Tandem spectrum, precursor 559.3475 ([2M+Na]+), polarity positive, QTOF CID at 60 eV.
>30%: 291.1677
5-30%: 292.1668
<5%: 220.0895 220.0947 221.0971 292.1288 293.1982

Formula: C14H24N2O3
Rdbe: 4
Smiles: C=CC(C)NC(=O)NCC1(C(=O)OC)CCCCC1
